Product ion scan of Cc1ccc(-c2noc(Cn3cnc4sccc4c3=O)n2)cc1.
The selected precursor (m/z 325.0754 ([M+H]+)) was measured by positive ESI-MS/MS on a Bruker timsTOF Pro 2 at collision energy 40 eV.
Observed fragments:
strong (>30%): 135.0016 [C6H3N2S+] 165.0125 [C7H5N2OS+]
medium (5-30%): 193.0086
weak (<5%): 107.9906 110.0067 135.9977 167.0058
CCS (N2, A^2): 174.7
